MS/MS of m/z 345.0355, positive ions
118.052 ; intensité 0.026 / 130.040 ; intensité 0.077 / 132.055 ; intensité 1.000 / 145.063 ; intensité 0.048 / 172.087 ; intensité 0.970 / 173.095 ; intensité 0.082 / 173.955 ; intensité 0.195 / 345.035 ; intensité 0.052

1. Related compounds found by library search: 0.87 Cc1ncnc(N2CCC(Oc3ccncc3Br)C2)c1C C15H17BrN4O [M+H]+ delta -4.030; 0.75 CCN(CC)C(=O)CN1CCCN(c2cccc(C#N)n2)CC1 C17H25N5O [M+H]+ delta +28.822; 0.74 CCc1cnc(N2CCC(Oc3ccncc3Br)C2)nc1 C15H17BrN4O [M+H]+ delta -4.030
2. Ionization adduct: [M+H]+
3. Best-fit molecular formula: C15H13BrN4O
4. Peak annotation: 173.955 C5H5BrNO+; 173.095 C10H11N3+; 172.087 C10H10N3+; 145.063 C8H7N3+; 132.055 C7H6N3+; 130.040 C7H4N3+
5. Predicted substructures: nitrile; pyridine; pyrrolidine; aryl bromide
6. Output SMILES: N#Cc1cc(N2CCC(Oc3ccncc3Br)C2)ccn1
7. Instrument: Orbitrap ID-X
8. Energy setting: NCE 45
